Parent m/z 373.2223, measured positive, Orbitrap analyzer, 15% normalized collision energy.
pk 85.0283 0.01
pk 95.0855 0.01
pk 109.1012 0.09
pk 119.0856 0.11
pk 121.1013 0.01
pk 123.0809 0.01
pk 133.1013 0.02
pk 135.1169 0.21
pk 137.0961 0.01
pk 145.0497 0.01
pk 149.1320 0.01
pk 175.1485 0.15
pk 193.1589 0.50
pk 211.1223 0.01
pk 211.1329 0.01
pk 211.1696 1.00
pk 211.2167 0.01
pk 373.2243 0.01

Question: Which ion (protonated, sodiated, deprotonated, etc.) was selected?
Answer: [M+H]+
Question: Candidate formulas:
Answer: C19H32O7 (+0.6 ppm), C18H30F2N4S (-2.4 ppm), C12H30ClFN8O2 (-3.8 ppm), C16H24N10O (+4.2 ppm); 27 CHNOPSFCl formulas within 5 ppm
Question: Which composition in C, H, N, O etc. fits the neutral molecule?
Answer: C19H32O7
Question: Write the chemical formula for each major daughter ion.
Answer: 211.1696 C13H23O2+; 193.1589 C13H21O+; 175.1485 C13H19+; 135.1169 C10H15+; 119.0856 C9H11+
Question: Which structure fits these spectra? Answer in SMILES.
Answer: CC1=CC(=O)CC(C)(C)C1CCC(C)OC1OC(CO)C(O)C(O)C1O
Question: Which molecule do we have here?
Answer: 3,5,5-Trimethyl-4-[3-(beta-D-glucopyranosyloxy)butyl]-2-cyclohexene-1-one
Question: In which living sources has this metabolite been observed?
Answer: Epimedium sagittatum, Epimedium grandiflorum
